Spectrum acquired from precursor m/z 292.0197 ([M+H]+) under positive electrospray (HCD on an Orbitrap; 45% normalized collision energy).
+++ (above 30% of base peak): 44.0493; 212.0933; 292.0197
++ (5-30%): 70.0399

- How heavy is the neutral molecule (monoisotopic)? 291.0120
- Can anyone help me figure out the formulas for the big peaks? 212.0933 C11H10N5+; 70.0399 C2H4N3+; 44.0493 C2H6N+
- What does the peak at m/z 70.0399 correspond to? C2H4N3+
- Which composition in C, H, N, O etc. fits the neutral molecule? C11H10BrN5
- Name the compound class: Organoheterocyclic compounds > Diazanaphthalenes > Benzodiazines
- Predicted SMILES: N1CCN=C1Nc1ccc2nccnc2c1Br
- Compound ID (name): brimonidine
